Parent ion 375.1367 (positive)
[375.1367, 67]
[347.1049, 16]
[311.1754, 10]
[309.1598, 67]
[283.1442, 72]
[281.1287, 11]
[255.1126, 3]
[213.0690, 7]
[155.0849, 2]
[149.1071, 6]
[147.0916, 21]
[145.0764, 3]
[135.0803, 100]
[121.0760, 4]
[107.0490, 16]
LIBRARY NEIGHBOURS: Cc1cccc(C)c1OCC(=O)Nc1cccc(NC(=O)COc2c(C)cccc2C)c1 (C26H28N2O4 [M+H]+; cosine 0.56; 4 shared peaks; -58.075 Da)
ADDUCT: [M+H]+
CANDIDATE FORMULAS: C12H17ClF2N10 (0.0 ppm), C11H26N4O6S2 (+0.1 ppm), C19H22N2O4S (-1.6 ppm), C15H15F5N6 (+4.2 ppm), C11H20F6N2O5 (+4.8 ppm); 61 CHNOPSFCl formulas within 5 ppm
FORMULA: C19H22N2O4S
FRAGMENTS: 309.1598 C19H21N2O2+; 283.1442 C17H19N2O2+; 147.0916 C9H11N2+; 135.0803 C9H11O+; 107.0490 C7H7O+
DIAGNOSTIC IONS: 107.0490 = hydroxybenzyl
SMILES: CCOc1ccc(CC(=O)Nc2ccc(N3CCCS3(=O)=O)cc2)cc1
INSTRUMENT: Orbitrap ID-X
COLLISION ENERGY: 30% (normalized)
